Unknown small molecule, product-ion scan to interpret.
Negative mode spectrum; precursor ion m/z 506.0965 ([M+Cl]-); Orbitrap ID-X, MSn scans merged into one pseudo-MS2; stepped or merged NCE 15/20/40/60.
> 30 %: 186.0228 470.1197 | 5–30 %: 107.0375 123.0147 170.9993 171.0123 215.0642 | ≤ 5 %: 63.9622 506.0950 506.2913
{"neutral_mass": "471.1286", "precursor_ion": "C23H25ClN3O4S2-", "fragments": "470.1197 C23H24N3O4S2-, 215.0642 C12H11N2S-, 186.0228 C7H8NO3S-, 171.0123 C7H7O3S-, 123.0147 C6H5NS-", "neutral_losses": "ClH (hydrogen chloride) to 470.1197", "formula": "C23H25N3O4S2", "rdbe": "13", "groups": "amide; methoxy; aniline nitrogen; sulfonamide; benzene ring", "name": "BI-6C9", "smiles": "COc1ccc(S(=O)(=O)NCCCC(=O)Nc2ccc(Sc3ccc(N)cc3)cc2)cc1"}
